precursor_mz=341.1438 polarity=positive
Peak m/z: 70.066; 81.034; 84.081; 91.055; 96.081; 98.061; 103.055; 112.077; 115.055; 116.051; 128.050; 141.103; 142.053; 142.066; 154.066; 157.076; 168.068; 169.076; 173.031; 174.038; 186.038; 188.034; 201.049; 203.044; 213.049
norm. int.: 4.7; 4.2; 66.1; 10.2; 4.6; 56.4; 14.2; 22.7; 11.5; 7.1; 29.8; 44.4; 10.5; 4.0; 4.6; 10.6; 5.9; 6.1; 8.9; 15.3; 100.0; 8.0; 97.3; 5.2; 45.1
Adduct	[M+H]+
Formula	C18H20N4OS
Fragments	213.049 C12H9N2S+, 201.049 C11H9N2S+, 141.103 C7H13N2O+, 112.077 C6H10NO+, 98.061 C5H8NO+, 96.081 C6H10N+, 84.081 C5H10N+, 70.066 C4H8N+
Rdbe	11
Groups	amide, tertiary amine, benzene ring, piperidine, imidazole, thiazole
Smiles	NC(=O)C1CCCN(Cc2c(-c3ccccc3)nc3sccn23)C1
Instrument	Bruker timsTOF Pro 2
Collision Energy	60 eV
Ccs	178.7
